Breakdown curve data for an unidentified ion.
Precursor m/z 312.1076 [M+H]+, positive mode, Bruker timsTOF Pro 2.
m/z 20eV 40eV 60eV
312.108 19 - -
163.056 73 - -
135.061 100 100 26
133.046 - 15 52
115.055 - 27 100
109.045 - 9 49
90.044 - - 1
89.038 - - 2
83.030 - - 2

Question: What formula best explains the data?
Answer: C15H18FNO3S
Question: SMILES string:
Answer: CC1C(NC(=O)C2(c3cccc(F)c3)CC2)CCS1(=O)=O
